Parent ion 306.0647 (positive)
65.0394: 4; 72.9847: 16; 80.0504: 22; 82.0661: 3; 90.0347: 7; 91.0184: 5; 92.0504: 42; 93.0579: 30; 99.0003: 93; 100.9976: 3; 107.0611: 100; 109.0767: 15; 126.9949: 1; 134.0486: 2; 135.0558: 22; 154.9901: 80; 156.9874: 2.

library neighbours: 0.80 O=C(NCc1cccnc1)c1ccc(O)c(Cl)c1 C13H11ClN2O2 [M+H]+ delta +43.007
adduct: [M+H]+
formula: C14H12ClN3O3
smiles: NC(=O)Nc1ccc(NC(=O)c2c(O)cccc2Cl)cc1
instrument: Bruker timsTOF Pro 2
collision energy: 60 eV
ccs: 173.4
